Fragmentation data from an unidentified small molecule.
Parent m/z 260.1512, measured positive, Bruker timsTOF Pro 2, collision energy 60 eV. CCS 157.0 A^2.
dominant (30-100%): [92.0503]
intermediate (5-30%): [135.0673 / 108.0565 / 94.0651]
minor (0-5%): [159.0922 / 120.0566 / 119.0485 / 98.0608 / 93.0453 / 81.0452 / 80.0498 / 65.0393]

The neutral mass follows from [M+H]+ as 260.1512 - 1.0073 = 259.1439 Da.
8 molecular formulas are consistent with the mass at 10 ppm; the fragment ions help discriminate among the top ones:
C10H18FN5O2 -2.0 ppm, 97%
C13H17N5O +2.4 ppm, 100%
C11H22N3O2P -4.0 ppm, 97%
C12H22ClN3O -4.7 ppm, 21%
C7H19F2N5O3 -6.5 ppm, 75%
On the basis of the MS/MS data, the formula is C13H17N5O (+2.4 ppm; 8 rings and double bonds).
How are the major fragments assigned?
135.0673 C6H7N4+, loss of C7H11NO
108.0565 C5H6N3+, loss of C8H12N2O
94.0651 C6H8N+, loss of C7H10N4O
93.0453 C5H5N2+, loss of C8H13N3O
92.0503 C6H6N+, loss of C7H12N4O
81.0452 C4H5N2+, loss of C9H13N3O
Which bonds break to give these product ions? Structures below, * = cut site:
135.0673 *C1CC(c2ncn[nH]2)N(*)C1
94.0651 *Cc1cccnc1
92.0503 *Cc1cccnc1
The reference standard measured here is 3-{[(2S,4R)-4-methoxy-2-(1H-1,2,4-triazol-5-yl)pyrrolidin-1-yl]methyl}pyridine, C13H17N5O, COC1CC(c2ncn[nH]2)N(Cc2cccnc2)C1.
Exact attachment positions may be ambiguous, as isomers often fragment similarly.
